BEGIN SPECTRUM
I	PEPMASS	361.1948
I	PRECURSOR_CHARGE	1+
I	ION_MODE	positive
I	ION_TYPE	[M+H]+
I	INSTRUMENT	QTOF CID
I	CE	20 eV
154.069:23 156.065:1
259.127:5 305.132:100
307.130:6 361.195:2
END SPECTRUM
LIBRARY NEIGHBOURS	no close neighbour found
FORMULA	C20H28N2O2S
GROUPS	ester, secondary amine, benzene ring, thiazole
SMILES	CC(C)(C)OC(=O)C(NCc1csc(C(C)(C)C)n1)c1ccccc1
